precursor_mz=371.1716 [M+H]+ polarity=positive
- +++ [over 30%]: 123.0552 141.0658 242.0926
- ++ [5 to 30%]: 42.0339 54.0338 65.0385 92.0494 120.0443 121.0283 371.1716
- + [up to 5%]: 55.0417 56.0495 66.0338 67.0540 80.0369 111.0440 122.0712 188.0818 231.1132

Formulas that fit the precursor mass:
C19H22N4O4 (+0.6 ppm), C15H27FO9 (+1.1 ppm), C15H26F3N2O3P (+2.7 ppm), C18H27ClN2O4 (-4.4 ppm), C12H24F6N4S (+4.7 ppm); 39 CHNOPSFCl formulas within 5 ppm
What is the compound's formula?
C19H22N4O4
Fragmentation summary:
242.0926 C13H12N3O2+, 123.0552 C6H7N2O+, 121.0283 C7H5O2+
Substructure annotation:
carboxylic acid; amide; benzene ring; piperidine; pyrazole
Top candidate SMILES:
Cc1cc(C(=O)Nc2ccc(C(=O)N3CCC(C(=O)O)CC3)cc2)nn1C
MS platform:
Orbitrap ID-X, MSn scans merged into one pseudo-MS2
Which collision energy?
stepped or merged NCE 20/30/40/60
